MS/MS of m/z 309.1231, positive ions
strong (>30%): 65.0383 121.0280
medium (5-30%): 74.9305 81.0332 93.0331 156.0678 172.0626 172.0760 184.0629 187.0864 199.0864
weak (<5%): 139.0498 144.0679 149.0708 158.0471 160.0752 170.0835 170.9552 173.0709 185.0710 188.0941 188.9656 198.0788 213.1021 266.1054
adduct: [M+H]+
formula: C18H16N2O3
smiles: COc1ccc(-n2ncc3c2CC(c2ccco2)CC3=O)cc1
instrument: Orbitrap ID-X
collision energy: 60% (normalized)
